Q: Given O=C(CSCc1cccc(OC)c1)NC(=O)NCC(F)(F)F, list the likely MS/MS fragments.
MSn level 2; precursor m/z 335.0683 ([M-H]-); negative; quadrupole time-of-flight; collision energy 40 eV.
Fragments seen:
103.995	100	C3F2NO-
124.002	52	C3HF3NO-
183.036	6
